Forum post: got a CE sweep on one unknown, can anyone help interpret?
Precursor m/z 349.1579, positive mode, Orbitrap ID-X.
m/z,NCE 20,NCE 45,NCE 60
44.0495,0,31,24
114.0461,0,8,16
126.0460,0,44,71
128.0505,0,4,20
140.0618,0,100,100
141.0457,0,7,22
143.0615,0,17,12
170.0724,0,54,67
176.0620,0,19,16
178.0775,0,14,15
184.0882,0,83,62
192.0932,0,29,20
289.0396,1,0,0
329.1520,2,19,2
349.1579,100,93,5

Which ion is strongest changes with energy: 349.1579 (C16H19F2N6O+) at the low end, 140.0618 (C6H7FN3+) at the high end.
ADDUCT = [M+H]+
FRAGMENTS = 329.1520 C16H18FN6O+; 192.0932 C10H11FN3+; 184.0882 C8H11FN3O+; 178.0775 C9H9FN3+; 176.0620 C9H7FN3+; 170.0724 C7H9FN3O+; 143.0615 C6H8FN2O+; 141.0457 C6H6FN2O+
FORMULA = C16H18F2N6O
SMILES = CCc1nc(N2CC3CN(c4ncc(F)cn4)CC3C2)[nH]c(=O)c1F
